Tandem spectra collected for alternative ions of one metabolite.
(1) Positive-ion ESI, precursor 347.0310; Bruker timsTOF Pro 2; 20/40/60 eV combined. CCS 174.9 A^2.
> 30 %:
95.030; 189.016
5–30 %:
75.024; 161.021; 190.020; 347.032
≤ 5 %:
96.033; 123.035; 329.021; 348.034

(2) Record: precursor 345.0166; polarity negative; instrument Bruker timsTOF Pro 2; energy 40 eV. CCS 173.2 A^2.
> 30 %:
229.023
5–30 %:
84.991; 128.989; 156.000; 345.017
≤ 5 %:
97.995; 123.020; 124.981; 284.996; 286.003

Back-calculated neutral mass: 346.0237 from 347.0310 as [M+H]+, 346.0239 from 345.0166 as [M-H]-.
{"formula": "C13H9F3N2O4S", "fragments": "from the [M+H]+ precursor, 189.016 C8H4F3O2+, 161.021 C7H4F3O+", "smiles": "COC(=O)c1cnc(NC(=O)c2ccc(OC(F)(F)F)cc2)s1", "name": "methyl 2-[4-(trifluoromethoxy)benzamido]-1,3-thiazole-5-carboxylate"}
